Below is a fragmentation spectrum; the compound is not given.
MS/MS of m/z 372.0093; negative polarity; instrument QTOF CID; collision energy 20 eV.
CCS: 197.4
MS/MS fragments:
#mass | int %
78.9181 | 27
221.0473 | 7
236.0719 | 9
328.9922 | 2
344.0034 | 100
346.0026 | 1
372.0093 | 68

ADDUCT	[M-H]-
NEUTRAL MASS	373.0174
PRECURSOR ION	C15H11BrN5O2-
FRAGMENTS	78.9181 Br-
DIAGNOSTIC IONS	78.9181 = bromide
FORMULA	C15H12BrN5O2
RDBE	12
GROUPS	amide, methoxy, benzene ring, aryl bromide
SMILES	COc1ccc(C(=O)Nc2cccc(-c3nnn[nH]3)c2)c(Br)c1
